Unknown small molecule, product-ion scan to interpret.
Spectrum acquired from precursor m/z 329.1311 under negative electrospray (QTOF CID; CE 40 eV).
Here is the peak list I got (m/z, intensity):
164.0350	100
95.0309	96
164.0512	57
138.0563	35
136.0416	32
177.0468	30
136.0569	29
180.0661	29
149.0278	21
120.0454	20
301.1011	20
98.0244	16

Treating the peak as [M-H]- leaves a neutral of 329.1311 + 1.0073 = 330.1384 Da.
Formula: C18H19FN2O3, +1.2 ppm, RDBE 10 (one of 59 candidates at 10 ppm).
Fragment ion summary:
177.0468 C9H6FN2O-, loss of C9H12O2
164.0512 C9H7FNO-, loss of C9H11NO2
164.0350 C8H6NO3-, loss of C10H12FN
149.0278 C8H4FNO-, loss of C10H14NO2
138.0563 C7H8NO2-, loss of C11H10FNO
136.0569 C8H7FN-, loss of C10H11NO3
95.0309 C6H4F-, loss of C12H14N2O3
Assigned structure Cc1occc1C(=O)NCC(=O)NC1(c2ccc(F)cc2)CCC1; molecular formula C18H19FN2O3.
